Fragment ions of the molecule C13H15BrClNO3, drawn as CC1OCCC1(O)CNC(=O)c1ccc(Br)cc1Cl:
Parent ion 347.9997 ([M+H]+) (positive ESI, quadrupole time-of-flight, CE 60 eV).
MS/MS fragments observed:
78.992 25
98.987 25
108.984 798 C6H2Cl+
109.994 491 C6H3Cl+
188.914 79 C6H3BrCl+
206.923 96
216.908 999 C7H3BrClO+
CCS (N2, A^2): 244.7
